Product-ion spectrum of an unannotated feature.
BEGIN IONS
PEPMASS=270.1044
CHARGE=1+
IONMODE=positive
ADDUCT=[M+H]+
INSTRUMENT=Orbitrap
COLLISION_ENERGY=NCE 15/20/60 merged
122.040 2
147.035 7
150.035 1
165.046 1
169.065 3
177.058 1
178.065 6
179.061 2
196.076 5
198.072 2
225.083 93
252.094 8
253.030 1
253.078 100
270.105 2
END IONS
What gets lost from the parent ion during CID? H3N (ammonia) to 253.078, H2O (water) to 252.094, CH3NO (formamide (or NH3 + CO)) to 225.083
Chemical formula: C15H12FN3O
What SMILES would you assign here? NC1N=C(c2ccccc2)c2cccc(F)c2NC1=O
